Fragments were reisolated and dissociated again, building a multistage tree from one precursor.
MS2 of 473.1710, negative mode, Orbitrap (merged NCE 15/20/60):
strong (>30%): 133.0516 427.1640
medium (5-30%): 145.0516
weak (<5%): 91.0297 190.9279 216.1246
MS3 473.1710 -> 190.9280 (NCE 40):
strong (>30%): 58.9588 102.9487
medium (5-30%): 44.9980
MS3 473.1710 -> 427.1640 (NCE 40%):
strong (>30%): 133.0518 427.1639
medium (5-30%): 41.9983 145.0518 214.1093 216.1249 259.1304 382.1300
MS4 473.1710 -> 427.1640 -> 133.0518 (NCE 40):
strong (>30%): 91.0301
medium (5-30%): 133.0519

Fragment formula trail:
C22H26ClN6O4- -(CH2O2)-> C21H24ClN6O2- -(C15H19ClN2O2)-> C6H5N4-
Question: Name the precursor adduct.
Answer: [M+HCOO]-
Question: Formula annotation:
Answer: C21H25ClN6O2
Question: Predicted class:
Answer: Amino acids, peptides, and analogues
Question: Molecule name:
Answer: capivasertib
Question: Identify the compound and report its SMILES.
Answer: NC1(C(=O)NC(CCO)c2ccc(Cl)cc2)CCN(c2ncnc3[nH]ccc23)CC1
